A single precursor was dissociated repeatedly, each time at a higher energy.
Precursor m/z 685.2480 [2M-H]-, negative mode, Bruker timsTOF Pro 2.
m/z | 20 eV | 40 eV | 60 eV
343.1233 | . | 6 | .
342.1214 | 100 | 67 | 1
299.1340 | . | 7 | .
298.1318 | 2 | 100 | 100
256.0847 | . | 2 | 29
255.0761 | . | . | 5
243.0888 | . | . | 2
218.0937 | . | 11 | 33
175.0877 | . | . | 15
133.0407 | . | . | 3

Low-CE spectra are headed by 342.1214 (C16H16N5O4-); high-CE spectra are headed by 298.1318 (C15H16N5O2-).
Question: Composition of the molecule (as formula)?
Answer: C16H17N5O4
Question: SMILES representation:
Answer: c1cc2[nH]c(=O)n(C(C)C)c2cc1C(=O)Nc1ccn(CC(=O)O)n1
